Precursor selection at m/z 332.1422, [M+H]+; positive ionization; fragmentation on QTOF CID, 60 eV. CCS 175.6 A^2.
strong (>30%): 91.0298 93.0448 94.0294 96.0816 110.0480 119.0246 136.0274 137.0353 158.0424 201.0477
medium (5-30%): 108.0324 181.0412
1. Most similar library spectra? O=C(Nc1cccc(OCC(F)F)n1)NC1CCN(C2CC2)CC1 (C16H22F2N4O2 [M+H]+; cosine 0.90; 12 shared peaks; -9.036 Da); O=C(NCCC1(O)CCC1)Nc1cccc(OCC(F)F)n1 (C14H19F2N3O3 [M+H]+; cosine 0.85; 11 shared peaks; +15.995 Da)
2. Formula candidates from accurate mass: C14H19F2N3O4 (+1.7 ppm), C11H27Cl2N5S (-4.5 ppm), C14H20ClF2N5 (-7.9 ppm); 53 CHNOPSFCl formulas within 10 ppm
3. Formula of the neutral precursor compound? C14H19F2N3O4
4. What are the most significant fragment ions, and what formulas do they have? 201.0477 C8H7F2N2O2+, 158.0424 C7H6F2NO+, 110.0480 C5H6N2O+, 96.0816 C6H10N+, 93.0448 C5H5N2+
5. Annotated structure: O=C(Nc1cccc(OCC(F)F)n1)N1CC(CO)CC1CO
